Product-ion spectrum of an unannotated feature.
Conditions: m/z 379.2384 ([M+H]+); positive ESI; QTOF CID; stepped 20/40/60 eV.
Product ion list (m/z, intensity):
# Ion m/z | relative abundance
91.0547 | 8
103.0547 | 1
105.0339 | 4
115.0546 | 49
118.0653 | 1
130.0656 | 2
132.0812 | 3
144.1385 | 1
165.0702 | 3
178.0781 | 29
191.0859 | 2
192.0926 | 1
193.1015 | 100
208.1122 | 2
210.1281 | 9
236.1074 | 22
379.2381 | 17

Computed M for [M+H]+: 379.2384 - 1.0073 = 378.2311
At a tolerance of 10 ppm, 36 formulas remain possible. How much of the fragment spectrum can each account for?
C24H30N2O2 +1.0 ppm, 100%
C14H28F2N8O2 +2.1 ppm, 61%
C17H27FN8O +5.1 ppm, 45%
C20H26N8 +8.1 ppm, 88%
C29H30 -9.6 ppm, 81%
On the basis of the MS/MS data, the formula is C24H30N2O2 (+1.0 ppm; 11 rings and double bonds).
Peak-by-peak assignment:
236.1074 C16H14NO+, loss of C8H17NO
210.1281 C15H16N+, loss of C9H15NO2
193.1015 C15H13+, loss of C9H18N2O2
178.0781 C14H10+, loss of C10H21N2O2
115.0546 C9H7+, loss of C15H24N2O2
91.0547 C7H7+, loss of C17H24N2O2; benzyl/tropylium
Assigned: N-[2-(2-methyloxan-4-yl)ethyl]-3-phenyl-1,2,3,4-tetrahydroisoquinoline-2-carboxamide / C24H30N2O2 / CC1CC(CCNC(=O)N2Cc3ccccc3CC2c2ccccc2)CCO1
